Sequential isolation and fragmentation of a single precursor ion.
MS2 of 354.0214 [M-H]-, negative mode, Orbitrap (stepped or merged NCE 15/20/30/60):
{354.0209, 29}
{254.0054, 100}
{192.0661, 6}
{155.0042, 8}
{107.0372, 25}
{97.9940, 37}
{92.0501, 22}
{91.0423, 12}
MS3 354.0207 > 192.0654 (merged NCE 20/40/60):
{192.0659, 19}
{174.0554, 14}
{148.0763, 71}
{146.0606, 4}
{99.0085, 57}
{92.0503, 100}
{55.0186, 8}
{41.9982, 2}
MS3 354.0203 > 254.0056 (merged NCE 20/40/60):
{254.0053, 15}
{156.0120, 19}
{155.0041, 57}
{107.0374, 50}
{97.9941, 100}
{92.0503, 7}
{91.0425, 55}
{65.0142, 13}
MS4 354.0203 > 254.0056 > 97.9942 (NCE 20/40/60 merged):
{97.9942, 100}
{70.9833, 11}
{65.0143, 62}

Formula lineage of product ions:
C13H12N3O5S2- -(C3H2N2O2S2)-> C10H10NO3-
C13H12N3O5S2- -(C4H4O3)-> C9H8N3O2S2- -(C6H6NO2S)-> C3H2N2S-
{"formula": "C13H13N3O5S2", "smiles": "O=C(O)CCC(=O)Nc1ccc(S(=O)(=O)Nc2nccs2)cc1", "name": "succinylsulfathiazole"}
